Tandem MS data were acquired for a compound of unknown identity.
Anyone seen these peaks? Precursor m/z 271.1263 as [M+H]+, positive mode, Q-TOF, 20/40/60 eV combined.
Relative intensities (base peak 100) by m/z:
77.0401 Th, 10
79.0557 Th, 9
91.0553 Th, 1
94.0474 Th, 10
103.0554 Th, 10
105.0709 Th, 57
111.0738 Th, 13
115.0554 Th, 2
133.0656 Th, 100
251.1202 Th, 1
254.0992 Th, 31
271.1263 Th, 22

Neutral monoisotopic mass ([M+H]+): 271.1263 - 1.0073 = 270.1190 Da
Entry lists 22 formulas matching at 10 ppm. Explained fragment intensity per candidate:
C8H14N8O3 +0.5 ppm, 93%
C6H16F2N8S +1.3 ppm, 96%
C13H16F2N2O2 +3.8 ppm, 100%
C16H15FN2O +8.1 ppm, 90%
C6H13F3N8O +9.6 ppm, 100%
Fragment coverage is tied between C13H16F2N2O2 and C6H13F3N8O; the assignment is C13H16F2N2O2 (+3.8 ppm, RDBE 6).
Identify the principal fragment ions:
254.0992 C13H14F2NO2+, loss of ammonia (H3N)
111.0738 C3H9F2N2+, loss of C10H8O2
94.0474 C3H6F2N+, loss of C10H11NO2
On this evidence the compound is N-(3-amino-2,2-difluoropropyl)-3,4-dihydro-2H-1-benzopyran-4-carboxamide (C13H16F2N2O2), SMILES N(CC(F)(F)CN)C(=O)C1CCOc2ccccc21.
